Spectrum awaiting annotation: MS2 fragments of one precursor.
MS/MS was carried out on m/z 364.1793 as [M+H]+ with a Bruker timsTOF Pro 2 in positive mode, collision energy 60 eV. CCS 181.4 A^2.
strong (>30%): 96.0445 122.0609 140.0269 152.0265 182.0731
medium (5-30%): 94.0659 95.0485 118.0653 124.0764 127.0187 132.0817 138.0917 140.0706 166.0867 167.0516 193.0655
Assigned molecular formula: C19H26ClN3O2
Proposed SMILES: C(=O)(CC1CCC(=O)NC1)N1CCN(c2ccc(Cl)cc2)CC1(C)C
